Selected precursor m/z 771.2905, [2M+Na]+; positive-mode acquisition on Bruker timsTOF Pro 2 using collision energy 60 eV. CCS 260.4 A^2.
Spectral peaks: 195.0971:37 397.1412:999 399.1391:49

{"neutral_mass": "374.1510", "formula": "C19H23ClN4O2", "rdbe": "10"}
